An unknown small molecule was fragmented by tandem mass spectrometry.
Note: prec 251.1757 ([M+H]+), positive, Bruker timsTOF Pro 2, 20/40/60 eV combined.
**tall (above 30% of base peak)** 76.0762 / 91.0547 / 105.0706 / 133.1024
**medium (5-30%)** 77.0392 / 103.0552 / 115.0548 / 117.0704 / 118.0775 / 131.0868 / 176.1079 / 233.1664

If [M+H]+ is correct, the neutral compound is 251.1757 - 1.0073 = 250.1684 Da.
Considering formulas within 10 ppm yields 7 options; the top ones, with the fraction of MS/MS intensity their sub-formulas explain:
C14H22N2O2 +1.2 ppm, 93%
C7H22N8S -1.6 ppm, 22%
C11H23FN2O3 -3.4 ppm, 25%
C9H23ClN6 +4.6 ppm, 24%
C7H19FN8O +7.3 ppm, 89%
Taking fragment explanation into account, C14H22N2O2 ranks highest (+1.2 ppm; RDBE 5).
Explained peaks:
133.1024 C10H13+, loss of C4H10N2O2
131.0868 C10H11+, loss of C4H12N2O2
117.0704 C9H9+, loss of C5H14N2O2
115.0548 C9H7+, loss of C5H16N2O2
105.0706 C8H9+, loss of C6H14N2O2
91.0547 C7H7+, loss of C7H16N2O2; benzyl/tropylium
76.0762 C3H10NO+, loss of C11H13NO
Putative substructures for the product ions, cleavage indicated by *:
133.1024 *CCc1ccc(C)cc1C
131.0868 *CCc1ccc(C)cc1C
117.0704 *Cc1ccc(C)cc1C
105.0706 *c1ccc(C)cc1C
Structure: Cc1ccc(CCNC(=O)NCC(C)O)c(C)c1 (C14H22N2O2).
